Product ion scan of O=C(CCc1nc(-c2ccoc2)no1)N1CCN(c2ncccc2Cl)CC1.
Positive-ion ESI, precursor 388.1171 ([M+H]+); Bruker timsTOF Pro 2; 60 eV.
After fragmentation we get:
80.050 0.05
82.030 0.05
98.061 0.03
107.061 0.09
109.040 0.08
111.996 0.31
119.061 0.08
120.045 0.10
128.027 0.06
129.022 0.06
135.056 0.10
139.007 0.04
145.076 0.06
153.022 0.11
155.038 1.00
166.030 0.11
181.054 0.29
182.052 0.10
